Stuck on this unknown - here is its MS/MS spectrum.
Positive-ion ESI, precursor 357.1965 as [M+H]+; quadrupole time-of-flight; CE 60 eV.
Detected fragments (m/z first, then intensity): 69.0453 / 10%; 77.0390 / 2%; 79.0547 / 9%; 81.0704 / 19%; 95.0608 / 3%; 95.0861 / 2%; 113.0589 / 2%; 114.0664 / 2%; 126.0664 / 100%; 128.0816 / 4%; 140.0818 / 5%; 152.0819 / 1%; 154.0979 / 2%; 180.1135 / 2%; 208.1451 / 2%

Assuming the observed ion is [M+H]+, M is 357.1965 - 1.0073 = 356.1892 Da.
Mass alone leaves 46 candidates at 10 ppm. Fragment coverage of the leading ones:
C16H28N4O3S +2.8 ppm, 100%
C17H21FN8 +5.3 ppm, 100%
C13H24N8O4 -7.9 ppm, 100%
Coverage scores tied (C16H28N4O3S, C17H21FN8); formula set to C16H28N4O3S (+2.8 ppm, RDBE 5).
Main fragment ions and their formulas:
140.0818 C6H10N3O+, loss of C10H19NO2S
128.0816 C5H10N3O+, loss of C11H19NO2S
126.0664 C5H8N3O+, loss of C11H21NO2S
81.0704 C6H9+, loss of C10H20N4O3S
79.0547 C6H7+, loss of C10H22N4O3S
Explained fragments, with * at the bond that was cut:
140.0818 *C(*)Cc1nn(C)c(=O)n1C
128.0816 *Cc1nn(C)c(=O)n1C
126.0664 *Cc1nn(C)c(=O)n1C
81.0704 *C1CCCCC1*
Taken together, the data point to Cn1nc(CC2CCCCC2NS(=O)(=O)CC2CCC2)n(C)c1=O (C16H28N4O3S).
